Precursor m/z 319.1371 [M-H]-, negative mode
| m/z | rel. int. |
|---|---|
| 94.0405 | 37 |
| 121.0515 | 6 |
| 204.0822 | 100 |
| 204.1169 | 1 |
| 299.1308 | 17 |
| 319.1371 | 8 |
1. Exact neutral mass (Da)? 320.1449
2. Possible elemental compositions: C10H20N6O6 (-0.2 ppm), C16H18F2N4O (-1.5 ppm), C19H17FN4 (+2.0 ppm), C11H18F6N4 (+2.5 ppm), C18H22ClFN2 (-3.7 ppm); 19 CHNOPSFCl formulas within 5 ppm
3. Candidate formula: C16H18F2N4O
4. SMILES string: CC(NC(=O)C1(c2ccc(F)cc2F)CCCC1)c1ncn[nH]1
5. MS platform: Orbitrap ID-X
6. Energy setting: NCE 15
